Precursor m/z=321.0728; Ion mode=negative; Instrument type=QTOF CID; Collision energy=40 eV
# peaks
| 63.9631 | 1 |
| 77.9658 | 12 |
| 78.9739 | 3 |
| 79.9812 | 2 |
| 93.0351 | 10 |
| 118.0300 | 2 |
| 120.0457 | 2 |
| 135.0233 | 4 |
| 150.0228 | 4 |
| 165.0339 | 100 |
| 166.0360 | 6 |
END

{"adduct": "[M-H]-", "neutral_mass": "322.0799", "formula": "C12H16F2N2O4S", "rdbe": "5", "smiles": "c1ccc(CNS(=O)(=O)N2CCOCC2)c(OC(F)F)c1"}
